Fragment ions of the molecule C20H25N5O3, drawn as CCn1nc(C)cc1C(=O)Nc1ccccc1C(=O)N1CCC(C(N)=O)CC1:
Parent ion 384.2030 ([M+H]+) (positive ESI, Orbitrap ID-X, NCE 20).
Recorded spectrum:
112.0754 [92] = C6H10NO+
129.1020 [999] = C6H13N2O+
256.1083 [423] = C14H14N3O2+
